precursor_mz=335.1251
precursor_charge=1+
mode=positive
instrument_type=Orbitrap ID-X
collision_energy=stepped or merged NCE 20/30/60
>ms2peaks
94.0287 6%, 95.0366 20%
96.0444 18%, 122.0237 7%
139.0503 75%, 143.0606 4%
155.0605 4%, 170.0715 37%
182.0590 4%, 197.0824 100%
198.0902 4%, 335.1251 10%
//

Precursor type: [M+H]+. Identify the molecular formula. C17H14N6O2. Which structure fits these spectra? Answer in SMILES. O=C(Nc1[nH]nc2c1c(-c1ccccc1)nn2C)c1cncc(O)c1.
